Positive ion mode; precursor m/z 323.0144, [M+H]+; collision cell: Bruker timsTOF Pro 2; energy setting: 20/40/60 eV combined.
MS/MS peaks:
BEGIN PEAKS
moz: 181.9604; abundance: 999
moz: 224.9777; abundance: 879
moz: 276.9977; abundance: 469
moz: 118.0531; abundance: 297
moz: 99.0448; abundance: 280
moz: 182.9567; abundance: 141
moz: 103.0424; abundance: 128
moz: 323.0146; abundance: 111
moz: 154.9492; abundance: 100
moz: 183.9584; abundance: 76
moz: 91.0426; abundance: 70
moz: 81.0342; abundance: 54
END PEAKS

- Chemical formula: C12H11BrN4O2
- What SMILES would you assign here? O=C(O)C(C1CC1)n1nnc(-c2ccc(Br)cc2)n1
